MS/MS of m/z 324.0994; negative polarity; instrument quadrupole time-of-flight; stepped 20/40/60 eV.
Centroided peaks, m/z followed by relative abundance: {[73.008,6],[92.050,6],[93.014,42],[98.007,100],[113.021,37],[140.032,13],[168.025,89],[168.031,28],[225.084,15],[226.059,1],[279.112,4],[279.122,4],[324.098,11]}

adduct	[M-H]-
formula	C15H17F2N3OS
smiles	CCC(NC(=O)NCc1cc(F)cc(F)c1)c1nc(C)cs1
